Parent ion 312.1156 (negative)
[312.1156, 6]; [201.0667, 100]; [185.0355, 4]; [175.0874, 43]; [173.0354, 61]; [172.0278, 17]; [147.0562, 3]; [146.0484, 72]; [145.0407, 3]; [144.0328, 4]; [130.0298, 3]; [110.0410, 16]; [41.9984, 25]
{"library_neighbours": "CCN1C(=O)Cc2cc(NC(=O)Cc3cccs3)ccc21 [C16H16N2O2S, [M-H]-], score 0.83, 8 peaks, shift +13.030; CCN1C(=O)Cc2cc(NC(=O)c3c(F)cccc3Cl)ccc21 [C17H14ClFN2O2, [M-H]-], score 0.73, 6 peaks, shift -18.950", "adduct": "[M-H]-", "candidate_formulas": "C17H16FN3O2 (+0.7 ppm), C10H16FN9S (-1.5 ppm), C19H20ClNO (-1.5 ppm), C12H19F4N3S (-2.3 ppm), C15H21FNO3P (-4.6 ppm); 19 CHNOPSFCl formulas within 5 ppm", "formula": "C17H16FN3O2", "fragments": "201.0667 C11H9N2O2-, 175.0874 C10H11N2O-, 173.0354 C9H5N2O2-, 146.0484 C8H6N2O-, 41.9984 CNO-", "diagnostic_ions": "41.9984 = cyanate", "groups": "lactam, urea, benzene ring, aryl fluoride", "smiles": "CCN1C(=O)Cc2cc(NC(=O)Nc3ccc(F)cc3)ccc21", "instrument": "Orbitrap ID-X, MSn scans merged into one pseudo-MS2", "collision_energy": "merged NCE 15/20/30/40/60"}
